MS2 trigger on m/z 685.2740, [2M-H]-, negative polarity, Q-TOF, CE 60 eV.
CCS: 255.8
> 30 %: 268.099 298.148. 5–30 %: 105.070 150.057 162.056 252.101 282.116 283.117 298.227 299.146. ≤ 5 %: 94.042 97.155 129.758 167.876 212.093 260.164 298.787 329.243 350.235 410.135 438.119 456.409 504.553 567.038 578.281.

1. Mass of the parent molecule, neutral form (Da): 343.1420
2. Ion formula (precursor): C38H41N2O10-
3. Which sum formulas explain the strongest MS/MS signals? 298.148 C18H20NO3-, 268.099 C16H14NO3-, 150.057 C8H8NO2-
4. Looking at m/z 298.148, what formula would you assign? C18H20NO3-
5. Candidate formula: C19H21NO5
6. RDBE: 10
7. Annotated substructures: carboxylic acid; amide; methoxy; benzene ring
8. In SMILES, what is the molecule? c1cc(C(=O)NC(C(=O)O)c2ccc(OC)cc2OC)c(C)cc1C
